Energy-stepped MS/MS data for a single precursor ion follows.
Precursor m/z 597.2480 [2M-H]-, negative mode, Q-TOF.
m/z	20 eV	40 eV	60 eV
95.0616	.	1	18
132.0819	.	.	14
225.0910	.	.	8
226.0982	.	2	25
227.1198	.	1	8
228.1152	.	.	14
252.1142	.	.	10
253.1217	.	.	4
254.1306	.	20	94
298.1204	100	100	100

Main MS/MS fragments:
298.1204 C16H16N3O3-, 254.1306 C15H16N3O-, 252.1142 C15H14N3O-, 228.1152 C13H14N3O-, 226.0982 C13H12N3O-, 132.0819 C9H10N-, 95.0616 C5H7N2-
Neutral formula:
C16H17N3O3
Propose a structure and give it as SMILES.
CCn1cc(C(=O)Nc2ccc(C3CC3C(=O)O)cc2)cn1
